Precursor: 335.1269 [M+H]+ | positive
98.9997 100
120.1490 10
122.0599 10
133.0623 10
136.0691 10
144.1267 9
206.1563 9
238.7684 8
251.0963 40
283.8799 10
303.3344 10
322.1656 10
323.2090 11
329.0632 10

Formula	C16H19ClN4O2
Precursor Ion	C16H20ClN4O2+
Fragments	251.0963 C13H16ClN2O+
Smiles	Cc1ccc(C(=O)N2CCN(C)C(c3nc(C)no3)C2)c(Cl)c1
Instrument	Bruker timsTOF Pro 2
Collision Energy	stepped 20/40/60 eV
Ccs	256.2
